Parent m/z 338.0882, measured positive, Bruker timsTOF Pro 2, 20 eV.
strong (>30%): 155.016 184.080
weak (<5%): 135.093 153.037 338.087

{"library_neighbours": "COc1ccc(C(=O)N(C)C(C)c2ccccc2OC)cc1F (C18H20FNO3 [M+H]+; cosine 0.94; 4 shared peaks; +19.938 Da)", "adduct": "[M+H]+", "candidate_formulas": "C16H19NO3S2 (+0.9 ppm), C12H20Cl2F3NO2 (-4.1 ppm), C10H22Cl2FN3O2S (+4.6 ppm); 80 CHNOPSFCl formulas within 10 ppm", "formula": "C16H19NO3S2", "fragments": "184.080 C9H14NOS+; 155.016 C7H7O2S+; 153.037 C8H9OS+", "groups": "carboxylic acid; tertiary amine; benzene ring; thiophene", "smiles": "Cc1sc(C(=O)O)cc1CN(C)Cc1ccc(S(C)=O)cc1", "name": "4-({[(4-methanesulfinylphenyl)methyl](methyl)amino}methyl)-5-methylthiophene-2-carboxylic acid"}
